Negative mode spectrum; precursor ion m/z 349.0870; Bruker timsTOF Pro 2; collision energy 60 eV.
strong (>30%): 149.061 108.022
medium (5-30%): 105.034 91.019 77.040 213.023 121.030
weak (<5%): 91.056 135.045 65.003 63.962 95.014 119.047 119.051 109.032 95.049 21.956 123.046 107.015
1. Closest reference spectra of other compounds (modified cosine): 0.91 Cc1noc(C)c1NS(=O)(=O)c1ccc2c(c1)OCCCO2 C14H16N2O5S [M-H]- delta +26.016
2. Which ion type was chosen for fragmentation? [M-H]-
3. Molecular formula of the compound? C16H18N2O5S
4. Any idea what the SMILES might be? Cc1noc(C2CC2)c1NS(=O)(=O)c1ccc2c(c1)OCCCO2
